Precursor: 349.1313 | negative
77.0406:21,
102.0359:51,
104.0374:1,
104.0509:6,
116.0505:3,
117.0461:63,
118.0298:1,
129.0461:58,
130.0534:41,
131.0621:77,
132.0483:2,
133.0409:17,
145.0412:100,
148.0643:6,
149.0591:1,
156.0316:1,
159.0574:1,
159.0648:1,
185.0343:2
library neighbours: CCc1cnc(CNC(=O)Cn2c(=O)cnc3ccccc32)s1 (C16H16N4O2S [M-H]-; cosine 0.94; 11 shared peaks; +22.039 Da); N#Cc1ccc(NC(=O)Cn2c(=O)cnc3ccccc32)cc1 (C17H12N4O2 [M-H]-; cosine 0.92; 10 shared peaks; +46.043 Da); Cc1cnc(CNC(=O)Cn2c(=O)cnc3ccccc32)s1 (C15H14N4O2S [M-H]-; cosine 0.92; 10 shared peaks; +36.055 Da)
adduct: [M-H]-
candidate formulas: C19H18N4O3 (+2.0 ppm), C19H18F4N2 (-5.8 ppm), C13H26ClF3N2OS (-5.9 ppm); 74 CHNOPSFCl formulas within 10 ppm
formula: C19H18N4O3
smiles: CC(=O)N(C)c1ccc(NC(=O)Cn2c(=O)cnc3ccccc32)cc1
name: N-methyl-N-{4-[2-(2-oxo-1,2-dihydroquinoxalin-1-yl)acetamido]phenyl}acetamide
instrument: Bruker timsTOF Pro 2
collision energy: 60 eV
ccs: 189.2
